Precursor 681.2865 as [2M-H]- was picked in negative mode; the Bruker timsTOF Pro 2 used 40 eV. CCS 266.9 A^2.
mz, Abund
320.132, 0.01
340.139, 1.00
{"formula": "C15H18F3N5O", "fragments": "340.139 C15H17F3N5O-"}
